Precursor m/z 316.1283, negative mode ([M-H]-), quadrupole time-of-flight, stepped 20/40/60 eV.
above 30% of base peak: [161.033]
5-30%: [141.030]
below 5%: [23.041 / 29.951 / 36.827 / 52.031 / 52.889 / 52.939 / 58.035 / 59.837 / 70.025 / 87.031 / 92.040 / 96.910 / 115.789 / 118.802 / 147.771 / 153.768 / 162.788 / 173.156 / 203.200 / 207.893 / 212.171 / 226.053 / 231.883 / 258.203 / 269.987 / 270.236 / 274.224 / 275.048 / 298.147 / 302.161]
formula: C14H18F3N3O2
fragments: 161.033 C6H4F3N2-
smiles: O=C(NCC1CCCCC1O)Nc1ccc(C(F)(F)F)nc1
